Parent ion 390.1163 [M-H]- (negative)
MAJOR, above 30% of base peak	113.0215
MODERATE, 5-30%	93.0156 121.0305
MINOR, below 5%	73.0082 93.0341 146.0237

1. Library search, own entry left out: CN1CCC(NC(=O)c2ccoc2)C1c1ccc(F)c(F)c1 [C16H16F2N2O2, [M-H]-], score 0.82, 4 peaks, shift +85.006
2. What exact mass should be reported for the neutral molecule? 391.1231
3. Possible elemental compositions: C10H24Cl2FN9S (-0.2 ppm), C20H19F2NO5 (+1.1 ppm), C10H26ClN7O3S2 (+2.2 ppm); 127 CHNOPSFCl formulas within 10 ppm
4. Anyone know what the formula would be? C20H19F2NO5
5. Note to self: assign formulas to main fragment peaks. 113.0215 C6H3F2-; 93.0341 C6H5O-
6. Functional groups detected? carboxylic acid, amide, benzene ring, aryl fluoride
7. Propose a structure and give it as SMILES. O=C(O)CCN(Cc1cccc(F)c1F)C(=O)Cc1ccc2c(c1)OCCO2
8. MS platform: Bruker timsTOF Pro 2
9. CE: 60 eV
10. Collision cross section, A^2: 195.6
